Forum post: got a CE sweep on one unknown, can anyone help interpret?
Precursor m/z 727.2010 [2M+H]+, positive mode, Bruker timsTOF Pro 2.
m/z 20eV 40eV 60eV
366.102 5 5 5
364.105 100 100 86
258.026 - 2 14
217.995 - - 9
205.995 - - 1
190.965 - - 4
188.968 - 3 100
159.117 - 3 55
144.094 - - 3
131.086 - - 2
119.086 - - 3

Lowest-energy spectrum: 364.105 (C18H22NO3S2+) on top. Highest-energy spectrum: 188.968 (C6H5O3S2+) on top.
Annotated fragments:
364.105 C18H22NO3S2+, 258.026 C10H12NO3S2+, 188.968 C6H5O3S2+, 159.117 C12H15+
Determine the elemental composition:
C18H21NO3S2
Give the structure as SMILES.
Cc1ccc(C2CCN(C(=O)c3ccc(S(C)(=O)=O)s3)C2)c(C)c1
